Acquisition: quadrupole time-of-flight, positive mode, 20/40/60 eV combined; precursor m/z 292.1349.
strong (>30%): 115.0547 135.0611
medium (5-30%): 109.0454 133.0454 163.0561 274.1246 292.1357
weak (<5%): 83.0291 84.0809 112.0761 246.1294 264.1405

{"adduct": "[M+H]+", "formula": "C16H18FNO3", "smiles": "O=C(O)C1CCCN(C(=O)C2(c3ccccc3F)CC2)C1"}
